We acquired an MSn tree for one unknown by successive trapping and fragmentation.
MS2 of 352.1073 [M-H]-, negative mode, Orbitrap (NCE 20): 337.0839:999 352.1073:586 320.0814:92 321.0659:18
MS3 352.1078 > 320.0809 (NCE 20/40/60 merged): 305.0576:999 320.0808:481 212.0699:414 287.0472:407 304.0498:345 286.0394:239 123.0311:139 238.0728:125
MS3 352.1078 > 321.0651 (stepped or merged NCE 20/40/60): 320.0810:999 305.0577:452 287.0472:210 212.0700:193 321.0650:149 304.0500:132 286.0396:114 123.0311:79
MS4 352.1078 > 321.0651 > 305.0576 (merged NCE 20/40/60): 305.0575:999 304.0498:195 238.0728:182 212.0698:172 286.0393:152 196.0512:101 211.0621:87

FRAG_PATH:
C14H18N5O4S- -(CH4O)-> C13H14N5O3S-
C14H18N5O4S- -(CH5N)-> C13H13N4O4S-
- Which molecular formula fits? C14H19N5O4S
- Enter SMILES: Nc1ncc(Oc2cc(S(N)(=O)=O)c(OC)cc2C(C)C)c(N)n1
- Common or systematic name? Gefapixant
